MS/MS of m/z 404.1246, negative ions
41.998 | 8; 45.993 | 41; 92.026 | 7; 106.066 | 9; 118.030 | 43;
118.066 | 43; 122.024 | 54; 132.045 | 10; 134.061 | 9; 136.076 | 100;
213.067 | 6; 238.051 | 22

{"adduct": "[M-H]-", "formula": "C22H19N3O5", "precursor_ion": "C22H18N3O5-", "diagnostic_ions": "41.998 = cyanate", "rdbe": "15", "smiles": "C(=O)(Nc1ccc(CCO)cc1)c1ccccc1NC(=O)c1ccc([N+](=O)[O-])cc1", "instrument": "Orbitrap ID-X", "collision_energy": "NCE 60%"}
